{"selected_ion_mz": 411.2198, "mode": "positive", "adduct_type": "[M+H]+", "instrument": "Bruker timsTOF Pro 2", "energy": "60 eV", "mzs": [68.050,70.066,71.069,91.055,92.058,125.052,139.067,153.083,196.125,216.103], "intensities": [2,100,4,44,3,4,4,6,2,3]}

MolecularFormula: C23H27FN4O2
Structure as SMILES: O=C(C1CCCN1C(=O)Cc1ccccc1)N1CCCN(c2ncccc2F)CC1
